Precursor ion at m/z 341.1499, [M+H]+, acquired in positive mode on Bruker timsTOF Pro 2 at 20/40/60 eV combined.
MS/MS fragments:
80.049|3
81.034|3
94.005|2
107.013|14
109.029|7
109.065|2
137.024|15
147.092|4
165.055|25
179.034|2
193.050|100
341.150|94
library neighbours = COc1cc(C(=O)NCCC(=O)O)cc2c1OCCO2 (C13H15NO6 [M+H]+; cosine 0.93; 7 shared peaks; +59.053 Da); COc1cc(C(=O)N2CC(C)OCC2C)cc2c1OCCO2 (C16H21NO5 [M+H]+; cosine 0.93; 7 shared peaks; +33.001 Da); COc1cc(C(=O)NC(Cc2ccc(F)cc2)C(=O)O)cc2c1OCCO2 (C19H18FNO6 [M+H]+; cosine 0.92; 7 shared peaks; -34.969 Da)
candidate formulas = C19H20N2O4 (+0.9 ppm), C9H21ClF4N6O (+7.3 ppm), C14H23ClF6 (+9.9 ppm); 64 CHNOPSFCl formulas within 10 ppm
formula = C19H20N2O4
rdbe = 11
smiles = COc1cc(C(=O)N2CCCC2c2ccncc2)cc2c1OCCO2
